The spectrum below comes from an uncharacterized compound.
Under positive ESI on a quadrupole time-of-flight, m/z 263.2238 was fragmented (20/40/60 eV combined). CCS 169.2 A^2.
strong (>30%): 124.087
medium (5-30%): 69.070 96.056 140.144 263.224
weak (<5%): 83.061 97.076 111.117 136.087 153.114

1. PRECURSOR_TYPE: [M+H]+
2. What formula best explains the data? C15H26N4
3. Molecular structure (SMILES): CC1CC(C)(C)CC1NCCc1nnc2n1CCC2
